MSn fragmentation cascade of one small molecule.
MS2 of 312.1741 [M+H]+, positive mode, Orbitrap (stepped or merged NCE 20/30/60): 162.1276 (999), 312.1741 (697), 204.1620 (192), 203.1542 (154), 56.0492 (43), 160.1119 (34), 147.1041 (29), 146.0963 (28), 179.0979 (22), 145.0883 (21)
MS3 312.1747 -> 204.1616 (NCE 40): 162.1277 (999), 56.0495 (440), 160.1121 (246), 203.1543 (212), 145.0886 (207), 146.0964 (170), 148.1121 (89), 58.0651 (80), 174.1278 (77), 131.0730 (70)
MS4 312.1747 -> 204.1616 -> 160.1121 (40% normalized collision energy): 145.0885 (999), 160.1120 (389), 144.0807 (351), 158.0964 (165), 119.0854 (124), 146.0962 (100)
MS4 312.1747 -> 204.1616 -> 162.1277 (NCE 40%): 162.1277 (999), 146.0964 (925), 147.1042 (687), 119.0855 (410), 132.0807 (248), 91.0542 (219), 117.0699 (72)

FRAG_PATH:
C15H26N3O2S+ -(C2H6NO2S)-> C13H20N2+ -(C2H6N)-> C11H14N+
C15H26N3O2S+ -(C2H6NO2S)-> C13H20N2+ -(C2H4N)-> C11H16N+
FORMULA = C15H25N3O2S
SMILES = c1(N2CCN(S(=O)(=O)N(C)C)CC2)c(C)cc(C)cc1C
